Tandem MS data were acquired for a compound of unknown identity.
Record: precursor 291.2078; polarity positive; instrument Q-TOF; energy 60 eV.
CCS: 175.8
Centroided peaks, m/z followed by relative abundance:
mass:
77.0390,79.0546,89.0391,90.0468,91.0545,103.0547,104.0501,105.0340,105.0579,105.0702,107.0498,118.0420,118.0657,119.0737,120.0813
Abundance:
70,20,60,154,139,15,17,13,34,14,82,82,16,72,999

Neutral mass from [M+H]+: 291.2078 - 1.0073 = 290.2005 Da.
A 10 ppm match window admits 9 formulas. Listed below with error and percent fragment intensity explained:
C17H26N2O2 +3.8 ppm, 100%
C12H24F2N6 -8.7 ppm, 16%
C10H23FN8O +9.1 ppm, 20%
Fragment-based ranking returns C17H26N2O2; error = +3.8 ppm, RDBE = 6.
The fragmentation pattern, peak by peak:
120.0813 C8H10N+, loss of C9H17NO2
119.0737 C8H9N+, loss of C9H18NO2
118.0420 C8H6O+, loss of C9H21N2O
107.0498 C7H7O+, loss of C10H20N2O
91.0545 C7H7+, loss of C10H20N2O2; benzyl/tropylium
90.0468 C7H6+, loss of C10H21N2O2
77.0390 C6H5+, loss of C11H22N2O2; phenyl
Formula C17H26N2O2 - structure CNC(=O)c1ccc(CN(C(C)C)C2CCOCC2)cc1.
